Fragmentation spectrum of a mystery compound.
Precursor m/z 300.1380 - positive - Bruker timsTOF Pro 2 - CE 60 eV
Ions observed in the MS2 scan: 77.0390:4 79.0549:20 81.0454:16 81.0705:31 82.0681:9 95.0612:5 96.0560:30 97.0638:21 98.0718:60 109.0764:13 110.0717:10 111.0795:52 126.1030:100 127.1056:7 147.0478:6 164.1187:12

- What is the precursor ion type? [M+H]+
- Which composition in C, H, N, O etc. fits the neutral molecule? C13H21N3O3S
- Compound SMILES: CCc1cc(NC(=O)CC2CCCS(=O)(=O)C2)n(C)n1
